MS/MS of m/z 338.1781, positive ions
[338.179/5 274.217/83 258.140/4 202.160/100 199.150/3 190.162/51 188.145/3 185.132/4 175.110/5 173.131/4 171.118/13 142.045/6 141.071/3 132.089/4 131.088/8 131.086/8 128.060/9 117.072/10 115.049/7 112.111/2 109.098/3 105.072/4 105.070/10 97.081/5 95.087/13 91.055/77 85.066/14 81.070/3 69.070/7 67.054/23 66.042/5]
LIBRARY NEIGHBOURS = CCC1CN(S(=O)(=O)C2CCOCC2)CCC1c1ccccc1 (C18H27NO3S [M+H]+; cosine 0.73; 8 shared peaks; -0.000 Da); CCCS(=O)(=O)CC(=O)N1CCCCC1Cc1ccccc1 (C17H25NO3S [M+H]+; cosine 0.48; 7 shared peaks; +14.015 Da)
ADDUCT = [M+H]+
NEUTRAL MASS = 337.1712
FORMULA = C18H27NO3S
FRAGMENTS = 190.162 C10H24NS+; 171.118 C13H15+; 128.060 C10H8+; 105.070 C8H9+; 95.087 C7H11+; 91.055 C7H7+; 85.066 C5H9O+; 67.054 C5H7+
DIAGNOSTIC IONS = 91.055 = benzyl/tropylium
RDBE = 6
GROUPS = sulfonamide, benzene ring
NAME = N-[(4-phenylcyclohexyl)methyl]oxane-4-sulfonamide
SMILES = O=S(=O)(NCC1CCC(c2ccccc2)CC1)C1CCOCC1
INSTRUMENT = Bruker timsTOF Pro 2
COLLISION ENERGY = 20/40/60 eV combined
CCS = 177.8
